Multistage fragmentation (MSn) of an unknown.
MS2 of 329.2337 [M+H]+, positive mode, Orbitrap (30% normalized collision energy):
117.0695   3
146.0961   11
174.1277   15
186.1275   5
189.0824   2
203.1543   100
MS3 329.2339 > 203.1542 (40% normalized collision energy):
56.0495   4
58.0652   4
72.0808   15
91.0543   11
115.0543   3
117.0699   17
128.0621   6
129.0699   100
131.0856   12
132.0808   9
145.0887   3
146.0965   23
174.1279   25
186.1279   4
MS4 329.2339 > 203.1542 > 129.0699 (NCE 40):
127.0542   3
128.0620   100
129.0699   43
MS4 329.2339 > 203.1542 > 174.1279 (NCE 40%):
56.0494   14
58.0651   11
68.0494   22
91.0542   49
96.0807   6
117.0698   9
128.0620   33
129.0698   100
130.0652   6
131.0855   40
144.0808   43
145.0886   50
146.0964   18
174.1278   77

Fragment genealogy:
C19H29N4O+ -(C6H10N2O)-> C13H19N2+ -(C3H10N2)-> C10H9+
C19H29N4O+ -(C6H10N2O)-> C13H19N2+ -(CH3N)-> C12H16N+
formula: C19H28N4O
smiles: CC(c1nc(C(C)(C)C)no1)N1CC(CN)C(c2ccccc2)C1
